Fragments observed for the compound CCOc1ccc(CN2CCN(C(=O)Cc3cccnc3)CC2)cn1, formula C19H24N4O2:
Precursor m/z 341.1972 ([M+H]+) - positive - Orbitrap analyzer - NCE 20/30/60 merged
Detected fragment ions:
53.0384(0.04); 80.0491(0.09); 108.0440(1.00); 120.0440(0.03); 136.0752(0.94);
341.1968(0.14)
